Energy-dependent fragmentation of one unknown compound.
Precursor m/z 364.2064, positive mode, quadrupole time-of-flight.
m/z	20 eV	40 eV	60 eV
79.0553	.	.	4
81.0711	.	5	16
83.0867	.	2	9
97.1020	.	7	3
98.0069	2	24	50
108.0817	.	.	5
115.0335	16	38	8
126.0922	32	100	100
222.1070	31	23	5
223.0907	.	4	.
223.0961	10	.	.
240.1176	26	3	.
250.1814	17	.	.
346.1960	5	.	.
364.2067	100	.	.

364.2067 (C19H30N3O2S+) is most intense at low collision energy but is overtaken by 126.0922 (C7H12NO+) at high collision energy.
{"adduct": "[M+H]+", "fragments": "250.1814 C15H24NO2+; 240.1176 C11H18N3OS+; 222.1070 C11H16N3S+; 126.0922 C7H12NO+; 115.0335 C4H7N2S+; 98.0069 C4H4NS+; 81.0711 C6H9+", "formula": "C19H29N3O2S", "smiles": "O=C(CC1CCCCC1)NC1CCC(C(=O)NCc2cscn2)CC1", "name": "4-(2-cyclohexylacetamido)-N-[(1,3-thiazol-4-yl)methyl]cyclohexane-1-carboxamide"}
